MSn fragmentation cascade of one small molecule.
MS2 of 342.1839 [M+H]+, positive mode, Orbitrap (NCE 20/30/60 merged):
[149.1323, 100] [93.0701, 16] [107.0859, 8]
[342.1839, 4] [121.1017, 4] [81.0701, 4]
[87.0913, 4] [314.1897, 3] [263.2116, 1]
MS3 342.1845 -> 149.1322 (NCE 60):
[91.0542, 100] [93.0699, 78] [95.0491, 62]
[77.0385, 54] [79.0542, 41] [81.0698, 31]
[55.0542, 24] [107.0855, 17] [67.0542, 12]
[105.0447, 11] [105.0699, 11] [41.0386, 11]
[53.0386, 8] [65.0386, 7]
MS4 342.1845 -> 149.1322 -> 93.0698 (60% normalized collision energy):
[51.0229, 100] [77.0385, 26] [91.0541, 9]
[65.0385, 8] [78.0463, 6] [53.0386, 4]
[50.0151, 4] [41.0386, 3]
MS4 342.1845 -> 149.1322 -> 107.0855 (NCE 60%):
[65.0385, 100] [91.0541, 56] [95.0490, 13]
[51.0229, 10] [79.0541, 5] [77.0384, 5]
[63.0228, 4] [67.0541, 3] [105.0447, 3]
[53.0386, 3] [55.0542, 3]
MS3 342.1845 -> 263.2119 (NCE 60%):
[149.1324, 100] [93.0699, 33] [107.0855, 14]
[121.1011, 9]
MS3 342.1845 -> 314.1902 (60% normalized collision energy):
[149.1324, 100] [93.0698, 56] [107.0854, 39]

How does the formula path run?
C16H28N3O3S+ -(C5H11N3O3S)-> C11H17+ -(C4H8)-> C7H9+
C16H28N3O3S+ -(C5H11N3O3S)-> C11H17+ -(C3H6)-> C8H11+
C16H28N3O3S+ -(HNO2S)-> C16H27N2O+
C16H28N3O3S+ -(CO)-> C15H28N3O2S+
Molecular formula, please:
C16H27N3O3S
Assigned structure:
C12(C)CC3CC(C1)CC(C(=O)N1CCN(S(N)(=O)=O)CC1)(C3)C2
